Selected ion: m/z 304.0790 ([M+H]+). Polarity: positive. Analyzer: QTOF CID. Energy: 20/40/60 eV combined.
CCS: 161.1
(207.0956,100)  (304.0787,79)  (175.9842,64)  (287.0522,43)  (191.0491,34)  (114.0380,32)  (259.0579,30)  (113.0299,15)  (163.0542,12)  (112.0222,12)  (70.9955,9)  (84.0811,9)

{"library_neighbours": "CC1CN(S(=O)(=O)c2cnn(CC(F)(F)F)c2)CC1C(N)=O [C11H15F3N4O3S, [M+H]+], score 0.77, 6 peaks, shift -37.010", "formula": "C11H17N3O3S2", "rdbe": "5", "groups": "amide, sulfonamide, pyrrolidine, thiazole", "smiles": "Cc1nc(C)c(S(=O)(=O)N2CC(C)C(C(N)=O)C2)s1", "name": "(3S,4S)-1-[(2,4-dimethyl-1,3-thiazol-5-yl)sulfonyl]-4-methylpyrrolidine-3-carboxamide"}
